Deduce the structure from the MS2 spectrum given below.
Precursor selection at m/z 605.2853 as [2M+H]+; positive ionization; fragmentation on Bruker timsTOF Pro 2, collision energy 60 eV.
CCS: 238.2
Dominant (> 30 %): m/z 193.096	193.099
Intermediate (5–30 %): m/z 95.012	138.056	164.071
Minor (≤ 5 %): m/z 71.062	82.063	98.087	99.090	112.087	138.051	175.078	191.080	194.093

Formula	C15H18N4O3
Groups	amide; tertiary amine; piperazine; furan
Smiles	O=C(c1ccoc1)N1CCN(Cc2nnc(C3CC3)o2)CC1
